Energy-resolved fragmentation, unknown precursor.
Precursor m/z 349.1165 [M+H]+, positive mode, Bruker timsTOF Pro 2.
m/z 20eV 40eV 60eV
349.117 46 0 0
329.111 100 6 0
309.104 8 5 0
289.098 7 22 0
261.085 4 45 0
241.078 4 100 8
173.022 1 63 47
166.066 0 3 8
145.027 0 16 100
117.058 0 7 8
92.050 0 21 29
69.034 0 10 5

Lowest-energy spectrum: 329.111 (C18H15F2N2O2+) on top. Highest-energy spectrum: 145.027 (C7H4F3+) on top.
Fragments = 329.111 C18H15F2N2O2+; 289.098 C18H13N2O2+; 173.022 C8H4F3O+; 145.027 C7H4F3+; 69.034 C4H5O+
Formula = C18H15F3N2O2
Smiles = O=C(Nc1cccc(NC(=O)C2CC2)c1)c1ccccc1C(F)(F)F
